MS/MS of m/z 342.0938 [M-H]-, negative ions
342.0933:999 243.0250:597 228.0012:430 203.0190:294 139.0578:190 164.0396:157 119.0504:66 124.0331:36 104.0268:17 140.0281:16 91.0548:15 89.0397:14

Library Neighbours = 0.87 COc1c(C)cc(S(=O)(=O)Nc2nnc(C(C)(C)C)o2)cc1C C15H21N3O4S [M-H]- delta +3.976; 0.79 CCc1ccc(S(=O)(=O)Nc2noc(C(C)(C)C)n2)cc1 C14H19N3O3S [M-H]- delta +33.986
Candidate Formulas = C14H18FN3O4S (+2.5 ppm), C11H16F3N3O6 (+5.7 ppm), C22H17NOS (-5.9 ppm), C12H18ClN7OS (+8.4 ppm); 76 CHNOPSFCl formulas within 10 ppm
Formula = C14H18FN3O4S
Fragments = 203.0190 C8H8FO3S-, 119.0504 C8H7O-
Name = N-(5-tert-butyl-1,3,4-oxadiazol-2-yl)-3-fluoro-4-methoxy-2-methylbenzene-1-sulfonamide
Smiles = COc1ccc(S(=O)(=O)Nc2nnc(C(C)(C)C)o2)c(C)c1F
Instrument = Bruker timsTOF Pro 2
Collision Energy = stepped 20/40/60 eV
Ccs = 178.0
